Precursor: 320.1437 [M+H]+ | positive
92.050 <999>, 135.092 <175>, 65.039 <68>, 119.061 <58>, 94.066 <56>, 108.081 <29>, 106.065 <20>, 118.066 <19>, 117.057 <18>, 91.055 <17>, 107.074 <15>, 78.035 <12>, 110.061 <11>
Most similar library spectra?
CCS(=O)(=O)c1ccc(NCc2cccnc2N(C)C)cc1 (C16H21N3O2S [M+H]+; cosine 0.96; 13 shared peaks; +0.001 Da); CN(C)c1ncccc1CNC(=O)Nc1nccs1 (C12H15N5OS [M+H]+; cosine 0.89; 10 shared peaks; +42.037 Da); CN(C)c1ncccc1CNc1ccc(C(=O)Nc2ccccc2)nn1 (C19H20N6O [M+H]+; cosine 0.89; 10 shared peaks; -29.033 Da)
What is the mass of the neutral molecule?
319.1354
What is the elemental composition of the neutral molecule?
C16H21N3O2S
Functional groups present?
sulfone; aniline nitrogen; benzene ring; pyridine
Compound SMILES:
CCS(=O)(=O)c1ccccc1NCc1cccnc1N(C)C
Title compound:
3-({[2-(ethanesulfonyl)phenyl]amino}methyl)-N,N-dimethylpyridin-2-amine
MS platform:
Bruker timsTOF Pro 2
Which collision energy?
60 eV
CCS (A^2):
167.7
